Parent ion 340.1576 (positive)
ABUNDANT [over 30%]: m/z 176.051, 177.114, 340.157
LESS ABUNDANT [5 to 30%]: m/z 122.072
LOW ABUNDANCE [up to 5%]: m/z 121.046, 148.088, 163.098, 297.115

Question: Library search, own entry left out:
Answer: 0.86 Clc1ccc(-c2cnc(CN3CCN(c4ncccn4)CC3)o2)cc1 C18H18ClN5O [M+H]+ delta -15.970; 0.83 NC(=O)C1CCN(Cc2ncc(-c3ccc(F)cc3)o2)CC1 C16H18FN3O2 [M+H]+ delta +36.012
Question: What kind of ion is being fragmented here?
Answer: [M+H]+
Question: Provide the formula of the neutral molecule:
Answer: C18H18FN5O
Question: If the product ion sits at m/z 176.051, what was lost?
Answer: C8H12N4
Question: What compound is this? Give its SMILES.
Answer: Fc1cccc(-c2cnc(CN3CCN(c4ncccn4)CC3)o2)c1
Question: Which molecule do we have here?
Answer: 2-(4-{[5-(3-fluorophenyl)-1,3-oxazol-2-yl]methyl}piperazin-1-yl)pyrimidine
Question: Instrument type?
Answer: Bruker timsTOF Pro 2
Question: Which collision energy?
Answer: 20 eV
Question: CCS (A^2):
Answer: 186.8
